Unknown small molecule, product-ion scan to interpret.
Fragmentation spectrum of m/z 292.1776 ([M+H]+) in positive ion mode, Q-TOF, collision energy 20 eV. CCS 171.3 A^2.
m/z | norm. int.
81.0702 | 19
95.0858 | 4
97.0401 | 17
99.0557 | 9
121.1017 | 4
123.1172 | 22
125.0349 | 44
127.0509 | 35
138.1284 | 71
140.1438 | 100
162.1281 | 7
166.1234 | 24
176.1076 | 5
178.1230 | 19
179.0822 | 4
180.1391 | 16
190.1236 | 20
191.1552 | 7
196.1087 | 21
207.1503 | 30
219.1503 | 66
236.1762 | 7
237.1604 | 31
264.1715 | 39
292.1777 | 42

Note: [M+H]+ assumed; M = 292.1776 - 1.0073 = 291.1703 Da.
Accurate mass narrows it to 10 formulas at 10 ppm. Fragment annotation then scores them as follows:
C11H22FN5O3 -1.2 ppm, 83%
C14H21N5O2 +2.7 ppm, 100%
C12H26N3O3P -2.9 ppm, 67%
C9H22ClN9 +5.7 ppm, 59%
C11H25N5O2S -8.8 ppm, 52%
Fragment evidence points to C14H21N5O2; deviation +2.7 ppm, 7 rings plus double bonds.
Peak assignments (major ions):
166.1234 C10H16NO+, loss of C4H6N4O
140.1438 C9H18N+, loss of C5H4N4O2
138.1284 C9H16N+, loss of C5H6N4O2
123.1172 C9H15+, loss of C5H7N5O2
121.1017 C9H13+, loss of C5H9N5O2
95.0858 C7H11+, loss of C7H11N5O2
81.0702 C6H9+, loss of C8H13N5O2
The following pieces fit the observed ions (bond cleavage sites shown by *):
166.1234 *C(=O)N1CCCC1C1CCCC1
140.1438 *N1CCCC1C1CCCC1
138.1284 *N1CCCC1C1CCCC1
123.1172 *CCCC(*)C1CCCC1
The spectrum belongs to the C14H21N5O2 compound C1CC(C2CCCC2)N(C(=O)c2cn(CC(N)=O)nn2)C1.
